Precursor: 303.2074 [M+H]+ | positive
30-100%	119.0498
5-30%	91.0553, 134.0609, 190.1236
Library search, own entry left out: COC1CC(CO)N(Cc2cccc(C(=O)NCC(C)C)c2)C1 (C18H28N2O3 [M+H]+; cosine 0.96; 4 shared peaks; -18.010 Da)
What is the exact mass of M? 302.1994
Possible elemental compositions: C18H26N2O2 (+2.3 ppm), C13H26F4N2O (+6.6 ppm), C15H30N2O2S (-8.9 ppm), C13H24F2N6 (-9.7 ppm); 11 CHNOPSFCl formulas within 10 ppm
Give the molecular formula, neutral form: C18H26N2O2
Structure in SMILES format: CC(C)CNC(=O)c1cccc(CN2CC(O)C3(CC3)C2)c1
Instrument: Bruker timsTOF Pro 2
CE: 40 eV
Collision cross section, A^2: 186.7
